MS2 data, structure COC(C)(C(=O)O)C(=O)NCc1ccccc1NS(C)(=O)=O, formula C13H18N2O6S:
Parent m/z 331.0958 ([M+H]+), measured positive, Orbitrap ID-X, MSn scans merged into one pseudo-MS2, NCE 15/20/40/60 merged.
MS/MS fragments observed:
{"peakList": [[78.046, 11, "C6H6+"], [93.057, 21, "C6H7N+"], [104.049, 58, "C7H6N+"], [105.057, 58, "C7H7N+"], [106.065, 42, "C7H8N+"], [121.052, 10], [121.076, 14, "C7H9N2+"], [149.071, 16, "C8H9N2O+"], [184.043, 100, "C8H10NO2S+"], [206.105, 19, "C11H14N2O2+"], [285.090, 34, "C12H17N2O4S+"], [331.095, 11, "C13H19N2O6S+"]]}
